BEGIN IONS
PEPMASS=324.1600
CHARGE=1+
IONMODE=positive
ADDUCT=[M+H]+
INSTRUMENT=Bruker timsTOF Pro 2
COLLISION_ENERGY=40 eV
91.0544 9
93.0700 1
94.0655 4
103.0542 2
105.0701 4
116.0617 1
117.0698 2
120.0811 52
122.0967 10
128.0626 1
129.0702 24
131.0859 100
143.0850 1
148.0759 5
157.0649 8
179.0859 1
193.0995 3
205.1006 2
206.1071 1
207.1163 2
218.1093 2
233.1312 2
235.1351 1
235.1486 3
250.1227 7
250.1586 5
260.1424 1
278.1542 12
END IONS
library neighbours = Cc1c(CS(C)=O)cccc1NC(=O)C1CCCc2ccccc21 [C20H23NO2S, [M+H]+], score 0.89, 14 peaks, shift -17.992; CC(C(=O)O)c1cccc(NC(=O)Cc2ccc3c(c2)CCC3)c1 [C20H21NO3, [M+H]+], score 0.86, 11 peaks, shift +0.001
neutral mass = 323.1521
formula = C20H21NO3
diagnostic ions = 91.0544 = benzyl/tropylium
smiles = CC(C(=O)O)c1cccc(NC(=O)C2CCCc3ccccc32)c1
